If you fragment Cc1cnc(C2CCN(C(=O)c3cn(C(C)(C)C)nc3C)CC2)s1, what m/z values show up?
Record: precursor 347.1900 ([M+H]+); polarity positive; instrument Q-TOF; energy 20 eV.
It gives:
109.040, 24%; 165.103, 100%; 209.075, 8%; 347.191, 24%
